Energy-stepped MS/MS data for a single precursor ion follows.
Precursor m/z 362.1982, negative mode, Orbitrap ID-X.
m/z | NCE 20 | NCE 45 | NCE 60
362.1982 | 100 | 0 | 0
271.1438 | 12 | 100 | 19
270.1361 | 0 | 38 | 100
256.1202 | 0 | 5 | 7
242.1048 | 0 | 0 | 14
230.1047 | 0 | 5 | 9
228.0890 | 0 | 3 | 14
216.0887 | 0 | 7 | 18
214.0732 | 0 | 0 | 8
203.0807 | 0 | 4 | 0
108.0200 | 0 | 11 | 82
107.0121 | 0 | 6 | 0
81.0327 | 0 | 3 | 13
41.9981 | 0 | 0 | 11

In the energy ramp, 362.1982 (C21H24N5O-) starts as the base peak and 270.1361 (C14H16N5O-) ends as it.
Name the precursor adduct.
[M-H]-
Assign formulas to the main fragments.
271.1438 C14H17N5O-; 270.1361 C14H16N5O-; 242.1048 C12H12N5O-; 228.0890 C11H10N5O-; 216.0887 C10H10N5O-; 108.0200 C4H2N3O-; 81.0327 C3H3N3-; 41.9981 CNO-
Formula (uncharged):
C21H25N5O
Proposed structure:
Cn1cc(C(=O)Nc2cnn(Cc3ccccc3)c2)c(C2CCCCC2)n1
